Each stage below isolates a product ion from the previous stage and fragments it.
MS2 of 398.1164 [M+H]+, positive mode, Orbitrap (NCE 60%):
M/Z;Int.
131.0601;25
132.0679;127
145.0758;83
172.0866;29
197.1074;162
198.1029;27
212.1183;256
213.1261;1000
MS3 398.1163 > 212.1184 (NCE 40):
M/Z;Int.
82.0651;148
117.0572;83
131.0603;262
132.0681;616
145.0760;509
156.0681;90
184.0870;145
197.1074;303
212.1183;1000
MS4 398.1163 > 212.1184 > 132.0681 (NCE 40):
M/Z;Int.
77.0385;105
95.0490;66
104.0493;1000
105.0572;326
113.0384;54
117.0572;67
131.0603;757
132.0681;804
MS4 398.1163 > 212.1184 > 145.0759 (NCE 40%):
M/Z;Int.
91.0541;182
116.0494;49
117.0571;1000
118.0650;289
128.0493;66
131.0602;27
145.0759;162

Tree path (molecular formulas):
C20H20N3O4S+ -(C7H6O4S)-> C13H14N3+
FORMULA	C20H19N3O4S
SMILES	O=S(=O)(Nc1ccccc1-c1cn2c(n1)CCCC2)c1ccc2c(c1)OCO2
